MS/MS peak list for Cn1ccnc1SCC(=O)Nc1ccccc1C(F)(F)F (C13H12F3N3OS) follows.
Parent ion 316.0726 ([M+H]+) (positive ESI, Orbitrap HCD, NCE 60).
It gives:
strong, over 30% | 113.0166 [C4H5N2S+],127.0323 [C5H7N2S+]
medium, 5 to 30% | 71.9901 [C2H2NS+],82.0524 [C4H6N2+],83.0602 [C4H7N2+],95.0602,114.0245 [C4H6N2S+],155.0272 [C6H7N2OS+]
weak, up to 5% | 69.0446 [C3H5N2+],81.0445 [C4H5N2+],93.0446,94.0524,100.0214,154.0461 [C8H6F2N+],256.0538 [C13H10N3OS+],258.0496 [C13H9FN3S+]
